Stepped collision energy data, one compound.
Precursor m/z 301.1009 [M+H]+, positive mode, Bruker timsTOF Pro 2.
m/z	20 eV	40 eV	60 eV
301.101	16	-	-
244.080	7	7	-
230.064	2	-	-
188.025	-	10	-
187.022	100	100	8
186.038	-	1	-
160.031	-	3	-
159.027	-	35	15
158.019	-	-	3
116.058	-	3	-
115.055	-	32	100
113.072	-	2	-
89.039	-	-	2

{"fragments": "187.022 C11H7OS+, 159.027 C10H7S+", "formula": "C16H16N2O2S", "smiles": "c1ccccc1-c1cscc1C(=O)N1CCN(C)C(=O)C1"}
